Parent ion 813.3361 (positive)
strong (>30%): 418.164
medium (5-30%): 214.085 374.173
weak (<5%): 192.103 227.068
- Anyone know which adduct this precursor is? [2M+Na]+
- Candidate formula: C23H25NO5
- Which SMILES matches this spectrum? COc1cc2c(cc1OC)C(CC(=O)O)N(C(=O)c1ccc3c(c1)CCC3)CC2
- Instrument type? Bruker timsTOF Pro 2
- Energy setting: 40 eV
- Collision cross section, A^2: 280.3
